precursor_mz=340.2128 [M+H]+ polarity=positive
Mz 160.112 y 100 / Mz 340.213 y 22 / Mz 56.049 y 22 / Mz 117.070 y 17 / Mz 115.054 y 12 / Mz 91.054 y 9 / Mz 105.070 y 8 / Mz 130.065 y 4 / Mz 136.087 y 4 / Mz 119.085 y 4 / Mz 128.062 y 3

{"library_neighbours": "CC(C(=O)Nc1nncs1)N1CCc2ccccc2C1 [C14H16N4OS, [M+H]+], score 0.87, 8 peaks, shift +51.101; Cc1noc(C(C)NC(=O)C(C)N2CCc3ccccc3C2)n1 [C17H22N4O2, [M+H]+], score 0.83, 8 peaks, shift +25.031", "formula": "C19H25N5O", "fragments": "160.112 C11H14N+; 117.070 C9H9+; 115.054 C9H7+; 91.054 C7H7+; 56.049 C3H6N+", "diagnostic_ions": "91.054 = benzyl/tropylium", "smiles": "Cc1nc2n(n1)CCCC2NC(=O)C(C)N1CCc2ccccc2C1", "instrument": "Orbitrap ID-X, MSn scans merged into one pseudo-MS2", "collision_energy": "NCE 20/30/40/60 merged"}
